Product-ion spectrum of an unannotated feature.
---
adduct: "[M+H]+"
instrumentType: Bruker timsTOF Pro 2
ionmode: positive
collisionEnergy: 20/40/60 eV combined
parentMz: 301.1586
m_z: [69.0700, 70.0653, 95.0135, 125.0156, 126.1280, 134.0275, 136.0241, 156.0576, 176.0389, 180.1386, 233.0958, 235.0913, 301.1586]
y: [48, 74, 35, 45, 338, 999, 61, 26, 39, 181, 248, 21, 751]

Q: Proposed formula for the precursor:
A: C14H25N2O3S+
Q: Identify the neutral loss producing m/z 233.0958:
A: C5H8
Q: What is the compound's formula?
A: C14H24N2O3S
Q: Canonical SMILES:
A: CC(C1CC1)N(C(=O)CCN1CCCS1(=O)=O)C1CC1
